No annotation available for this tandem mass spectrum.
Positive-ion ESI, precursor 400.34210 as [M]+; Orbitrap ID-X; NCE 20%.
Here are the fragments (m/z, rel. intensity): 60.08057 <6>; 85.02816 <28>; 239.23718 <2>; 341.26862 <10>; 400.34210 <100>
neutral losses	C3H9N (trimethylamine) to 341.26862
formula	C23H46NO4+
class	Fatty Acyls / Fatty acid esters
smiles	CCCCCCCCCCCCCCCC(=O)OC(CC(=O)O)C[N+](C)(C)C
name	Palmitoylcarnitine
